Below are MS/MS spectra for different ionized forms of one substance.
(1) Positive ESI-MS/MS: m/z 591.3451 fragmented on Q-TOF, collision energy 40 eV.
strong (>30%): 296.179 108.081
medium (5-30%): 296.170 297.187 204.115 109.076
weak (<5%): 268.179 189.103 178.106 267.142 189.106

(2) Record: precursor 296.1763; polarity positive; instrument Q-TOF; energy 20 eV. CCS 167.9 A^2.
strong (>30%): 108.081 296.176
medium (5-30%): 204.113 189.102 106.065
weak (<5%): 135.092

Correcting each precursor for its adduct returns 295.1689 from 591.3451 as [2M+H]+, 295.1690 from 296.1763 as [M+H]+.
Neutral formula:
C18H21N3O
What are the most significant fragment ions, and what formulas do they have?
from the [M+H]+ precursor, 204.113 C11H14N3O+; 189.102 C11H13N2O+; 135.092 C8H11N2+; 108.081 C7H10N+; 106.065 C7H8N+
SMILES:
Cc1cncc(CN2CCNC(=O)C2c2ccccc2C)c1
